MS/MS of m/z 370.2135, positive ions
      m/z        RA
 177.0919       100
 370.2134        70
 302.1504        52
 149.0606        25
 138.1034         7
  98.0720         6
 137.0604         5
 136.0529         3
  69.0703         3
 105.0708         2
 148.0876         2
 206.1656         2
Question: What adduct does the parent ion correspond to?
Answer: [M+H]+
Question: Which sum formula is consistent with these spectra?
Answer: C21H27N3O3
Question: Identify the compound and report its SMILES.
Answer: Cc1cc(NC(=O)C(C)(C)c2ccc3c(c2)OCCO3)nn1C(C)C1CC1
Question: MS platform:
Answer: Bruker timsTOF Pro 2
Question: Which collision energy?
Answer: 20/40/60 eV combined
Question: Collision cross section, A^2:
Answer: 197.6
